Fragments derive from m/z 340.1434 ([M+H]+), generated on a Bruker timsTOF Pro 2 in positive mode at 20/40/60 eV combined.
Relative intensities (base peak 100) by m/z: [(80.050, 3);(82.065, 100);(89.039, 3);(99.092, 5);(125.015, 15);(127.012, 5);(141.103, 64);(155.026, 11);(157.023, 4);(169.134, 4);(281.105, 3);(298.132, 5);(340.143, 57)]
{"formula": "C16H22ClN3O3", "smiles": "COc1ccc(Cl)cc1CNC(=O)CN1CCC(NC(C)=O)C1"}
